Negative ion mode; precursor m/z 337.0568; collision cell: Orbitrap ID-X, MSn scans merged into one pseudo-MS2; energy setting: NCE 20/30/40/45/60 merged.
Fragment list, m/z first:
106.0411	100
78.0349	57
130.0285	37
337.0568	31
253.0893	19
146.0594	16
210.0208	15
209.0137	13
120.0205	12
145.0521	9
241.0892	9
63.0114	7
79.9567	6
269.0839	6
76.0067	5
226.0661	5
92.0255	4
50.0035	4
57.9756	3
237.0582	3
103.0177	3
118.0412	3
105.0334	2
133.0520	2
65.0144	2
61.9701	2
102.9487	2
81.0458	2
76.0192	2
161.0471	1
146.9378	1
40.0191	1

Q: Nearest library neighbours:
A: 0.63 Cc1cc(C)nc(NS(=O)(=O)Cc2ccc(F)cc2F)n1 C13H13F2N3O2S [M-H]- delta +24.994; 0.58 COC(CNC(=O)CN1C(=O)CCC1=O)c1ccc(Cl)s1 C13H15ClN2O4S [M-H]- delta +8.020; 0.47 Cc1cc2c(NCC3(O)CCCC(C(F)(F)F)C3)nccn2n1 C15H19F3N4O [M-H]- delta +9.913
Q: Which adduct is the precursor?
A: [M-H]-
Q: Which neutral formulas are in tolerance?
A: C11H19ClN4O2S2 (+0.8 ppm), C8H15Cl2F3N6O (+1.3 ppm), C14H12F2N4O2S (-2.4 ppm), C14H9F3N4O3 (+4.1 ppm); 52 CHNOPSFCl formulas within 5 ppm
Q: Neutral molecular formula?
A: C14H12F2N4O2S
Q: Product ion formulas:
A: 209.0137 C7H5N4O2S-; 146.0594 C7H6N4-; 130.0285 C6H2N4-
Q: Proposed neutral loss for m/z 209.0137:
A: C7H6F2
Q: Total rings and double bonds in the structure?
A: 10
Q: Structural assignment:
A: Cc1cc2ncc(NS(=O)(=O)Cc3cc(F)ccc3F)cn2n1
